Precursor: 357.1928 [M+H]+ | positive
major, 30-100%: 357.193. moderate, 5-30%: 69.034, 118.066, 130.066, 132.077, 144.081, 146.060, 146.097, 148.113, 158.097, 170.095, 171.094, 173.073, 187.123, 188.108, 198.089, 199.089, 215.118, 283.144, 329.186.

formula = C19H24N4O3
precursor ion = C19H25N4O3+
rdbe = 10
smiles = CCOC1COCC1n1cc(C(=O)N2c3ccccc3CC2(C)C)nn1
name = 1-{1-[(3R,4S)-4-ethoxyoxolan-3-yl]-1H-1,2,3-triazole-4-carbonyl}-2,2-dimethyl-2,3-dihydro-1H-indole
instrument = Bruker timsTOF Pro 2
collision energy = 20/40/60 eV combined
ccs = 186.7
